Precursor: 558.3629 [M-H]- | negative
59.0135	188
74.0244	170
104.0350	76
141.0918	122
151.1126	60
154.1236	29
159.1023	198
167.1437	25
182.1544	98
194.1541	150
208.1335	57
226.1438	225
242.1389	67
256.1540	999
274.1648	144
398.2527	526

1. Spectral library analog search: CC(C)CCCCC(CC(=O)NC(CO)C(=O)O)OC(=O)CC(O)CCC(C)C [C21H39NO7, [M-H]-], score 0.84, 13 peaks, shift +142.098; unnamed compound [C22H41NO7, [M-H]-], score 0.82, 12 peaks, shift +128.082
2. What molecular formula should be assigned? C29H53NO9
3. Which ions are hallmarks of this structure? 74.0244 = glycinate; 59.0135 = acetate or sugar cross-ring ion
4. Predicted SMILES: CC(C)CCCCC(CC(=O)NC(CO)C(=O)O)OC(=O)CC(CCC(C)C)OC(=O)CC(O)CCC(C)C
5. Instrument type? Orbitrap ID-X
6. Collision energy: stepped or merged NCE 20/30/60
